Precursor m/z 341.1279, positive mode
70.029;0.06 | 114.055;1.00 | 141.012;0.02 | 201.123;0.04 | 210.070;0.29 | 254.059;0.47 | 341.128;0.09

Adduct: [M+H]+
Neutral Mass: 340.1205
Candidate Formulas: C14H20N4O4S (+0.3 ppm), C17H17ClN6 (+0.9 ppm), C11H18F2N4O6 (+3.5 ppm); 36 CHNOPSFCl formulas within 5 ppm
Formula: C14H20N4O4S
Neutral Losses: C4H9NO (morpholine) to 254.059
Smiles: Cc1cnc(N(C(=O)N2CCOCC2)C(=O)N2CCOCC2)s1
Name: N-(5-methyl-1,3-thiazol-2-yl)-N-(morpholine-4-carbonyl)morpholine-4-carboxamide
Instrument: Orbitrap ID-X
Collision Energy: 20% (normalized)
